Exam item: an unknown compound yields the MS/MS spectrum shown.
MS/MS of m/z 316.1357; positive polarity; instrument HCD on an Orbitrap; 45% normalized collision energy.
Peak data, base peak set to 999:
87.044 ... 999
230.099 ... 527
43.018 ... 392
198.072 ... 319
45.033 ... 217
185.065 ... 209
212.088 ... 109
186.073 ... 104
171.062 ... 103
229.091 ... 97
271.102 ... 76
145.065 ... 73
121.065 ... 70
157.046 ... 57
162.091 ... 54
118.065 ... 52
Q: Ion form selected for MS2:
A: [M+H]+
Q: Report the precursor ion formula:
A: C15H20F2NO4+
Q: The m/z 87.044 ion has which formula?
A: C4H7O2+
Q: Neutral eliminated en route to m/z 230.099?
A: C4H6O2
Q: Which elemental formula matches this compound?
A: C15H19F2NO4
Q: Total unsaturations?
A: 6
Q: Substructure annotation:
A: carboxylic acid; tertiary amine; benzene ring; morpholine
Q: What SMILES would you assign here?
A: O=C(O)CCCN1CCOC(c2ccc(OC(F)F)cc2)C1
